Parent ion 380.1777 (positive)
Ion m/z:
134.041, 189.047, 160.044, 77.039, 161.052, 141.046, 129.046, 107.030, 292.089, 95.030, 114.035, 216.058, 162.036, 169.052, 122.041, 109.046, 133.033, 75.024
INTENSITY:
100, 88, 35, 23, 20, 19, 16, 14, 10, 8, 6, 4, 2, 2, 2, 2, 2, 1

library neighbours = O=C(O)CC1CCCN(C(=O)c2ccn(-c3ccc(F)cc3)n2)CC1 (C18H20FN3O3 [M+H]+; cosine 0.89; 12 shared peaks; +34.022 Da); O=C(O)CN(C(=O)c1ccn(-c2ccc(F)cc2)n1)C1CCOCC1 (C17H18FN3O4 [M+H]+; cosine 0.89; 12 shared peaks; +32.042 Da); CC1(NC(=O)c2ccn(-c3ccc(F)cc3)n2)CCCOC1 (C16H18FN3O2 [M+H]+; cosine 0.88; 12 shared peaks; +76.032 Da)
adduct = [M+H]+
neutral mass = 379.1696
candidate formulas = C17H25F4N3S (-0.3 ppm), C22H22FN3O2 (+2.2 ppm), C14H26FN5O4S (+3.9 ppm), C12H28F2N3O6P (+5.4 ppm), C20H30NO2PS (-8.1 ppm); 78 CHNOPSFCl formulas within 10 ppm
formula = C22H22FN3O2
smiles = N(C(=O)c1nn(-c2ccc(F)cc2)ccc1=O)(c1ccccc1)C(C)C(C)C
instrument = Bruker timsTOF Pro 2
collision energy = 60 eV
ccs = 185.6
